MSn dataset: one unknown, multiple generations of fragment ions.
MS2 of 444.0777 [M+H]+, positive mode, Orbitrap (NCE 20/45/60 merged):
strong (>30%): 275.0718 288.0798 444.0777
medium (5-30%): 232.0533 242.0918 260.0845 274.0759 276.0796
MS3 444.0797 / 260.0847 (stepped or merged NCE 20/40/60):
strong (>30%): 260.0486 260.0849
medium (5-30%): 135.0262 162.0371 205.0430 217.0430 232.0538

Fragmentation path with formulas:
C21H19ClN3O4S+, minus C8H5ClO3 gives C13H14N3OS+
Q: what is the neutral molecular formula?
C21H18ClN3O4S
Structure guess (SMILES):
Cc1sc(NC(=O)COc2ccc(Cl)cc2)nc1-c1ccc2c(c1)NC(=O)C(C)O2
